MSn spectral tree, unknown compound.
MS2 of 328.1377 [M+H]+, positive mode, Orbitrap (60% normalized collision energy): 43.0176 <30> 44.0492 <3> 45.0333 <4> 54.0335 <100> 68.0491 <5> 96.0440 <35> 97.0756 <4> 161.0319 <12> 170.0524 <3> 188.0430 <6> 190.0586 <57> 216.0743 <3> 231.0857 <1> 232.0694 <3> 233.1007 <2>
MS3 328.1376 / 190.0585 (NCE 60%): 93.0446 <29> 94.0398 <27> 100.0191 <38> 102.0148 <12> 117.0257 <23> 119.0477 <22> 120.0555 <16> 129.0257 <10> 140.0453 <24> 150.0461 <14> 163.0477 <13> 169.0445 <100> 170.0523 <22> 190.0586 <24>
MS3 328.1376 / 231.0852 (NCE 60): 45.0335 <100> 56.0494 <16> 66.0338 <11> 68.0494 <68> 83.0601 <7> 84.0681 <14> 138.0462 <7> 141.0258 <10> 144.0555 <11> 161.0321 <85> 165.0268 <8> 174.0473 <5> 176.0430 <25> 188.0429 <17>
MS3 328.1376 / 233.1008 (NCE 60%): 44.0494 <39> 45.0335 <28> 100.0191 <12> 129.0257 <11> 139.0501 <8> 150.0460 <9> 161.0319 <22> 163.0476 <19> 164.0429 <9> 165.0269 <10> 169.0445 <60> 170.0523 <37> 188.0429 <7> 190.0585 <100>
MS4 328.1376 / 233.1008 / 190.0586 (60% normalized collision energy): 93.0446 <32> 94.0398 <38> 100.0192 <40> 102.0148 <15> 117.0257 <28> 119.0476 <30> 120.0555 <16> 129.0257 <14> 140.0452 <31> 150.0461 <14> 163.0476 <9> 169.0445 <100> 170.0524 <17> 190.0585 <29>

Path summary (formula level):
C14H17F3N5O+, minus C7H10N2O gives C7H7F3N3+
C14H17F3N5O+, minus C5H7NO gives C9H10F3N4+
C14H17F3N5O+, minus C5H5NO gives C9H12F3N4+, minus C2H5N gives C7H7F3N3+
FORMULA: C14H16F3N5O
NAME: 2-{4-[(5-methyl-1,2-oxazol-4-yl)methyl]piperazin-1-yl}-4-(trifluoromethyl)pyrimidine
SMILES: Cc1oncc1CN1CCN(c2nccc(C(F)(F)F)n2)CC1
